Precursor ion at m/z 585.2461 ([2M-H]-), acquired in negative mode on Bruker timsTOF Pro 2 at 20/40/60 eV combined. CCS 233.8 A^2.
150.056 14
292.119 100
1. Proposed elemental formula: C15H19NO5
2. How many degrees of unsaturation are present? 7
3. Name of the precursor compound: 4-{[(2-methoxyphenyl)formamido]methyl}oxane-4-carboxylic acid
4. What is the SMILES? COc1ccccc1C(=O)NCC1(C(=O)O)CCOCC1
